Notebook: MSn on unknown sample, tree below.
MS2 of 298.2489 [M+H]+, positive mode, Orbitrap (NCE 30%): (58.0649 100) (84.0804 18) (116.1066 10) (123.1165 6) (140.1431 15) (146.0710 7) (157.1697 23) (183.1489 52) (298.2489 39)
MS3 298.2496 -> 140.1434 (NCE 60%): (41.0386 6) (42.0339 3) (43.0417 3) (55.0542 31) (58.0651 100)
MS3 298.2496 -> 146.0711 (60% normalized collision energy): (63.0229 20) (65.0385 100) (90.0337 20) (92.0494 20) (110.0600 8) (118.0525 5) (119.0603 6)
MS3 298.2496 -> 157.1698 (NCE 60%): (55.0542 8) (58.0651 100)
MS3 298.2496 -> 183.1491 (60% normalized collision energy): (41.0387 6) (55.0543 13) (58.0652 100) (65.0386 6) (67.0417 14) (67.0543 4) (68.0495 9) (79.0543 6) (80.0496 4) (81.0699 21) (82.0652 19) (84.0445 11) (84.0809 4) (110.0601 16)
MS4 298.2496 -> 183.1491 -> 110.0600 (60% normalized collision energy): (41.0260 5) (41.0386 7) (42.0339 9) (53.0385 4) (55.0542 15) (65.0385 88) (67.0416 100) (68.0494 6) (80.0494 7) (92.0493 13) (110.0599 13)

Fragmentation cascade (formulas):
C16H32N3O2+ -(C7H14N2O2)-> C9H18N+
C16H32N3O2+ -(C7H11NO2)-> C9H21N2+
C16H32N3O2+ -(C6H13NO)-> C10H19N2O+ -(C4H11N)-> C6H8NO+
{"formula": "C16H31N3O2", "name": "1-(3-methyloxan-3-yl)-3-(2,2,6,6-tetramethylpiperidin-4-yl)urea", "smiles": "C1C(NC(=O)NC2(C)CCCOC2)CC(C)(C)NC1(C)C"}
